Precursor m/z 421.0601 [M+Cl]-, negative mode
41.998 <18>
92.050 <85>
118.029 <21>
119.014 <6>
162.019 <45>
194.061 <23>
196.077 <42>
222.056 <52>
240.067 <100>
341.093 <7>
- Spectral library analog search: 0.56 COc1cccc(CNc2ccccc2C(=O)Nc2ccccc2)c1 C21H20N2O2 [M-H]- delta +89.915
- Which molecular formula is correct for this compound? C22H14N2O5
- Write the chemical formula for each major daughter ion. 240.067 C14H10NO3-, 222.056 C14H8NO2-, 92.050 C6H6N-
- Are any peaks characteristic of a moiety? 41.998 = cyanate
- Unsaturation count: 17
- Compound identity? 3-{[(1,3-dioxo-2-phenyl-2,3-dihydro-1H-isoindol-5-yl)carbonyl]amino}benzoic acid
- Inferred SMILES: O=C(O)c1cccc(NC(=O)c2ccc3c(c2)C(=O)N(c2ccccc2)C3=O)c1
- MS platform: Orbitrap ID-X
- CE: NCE 60%
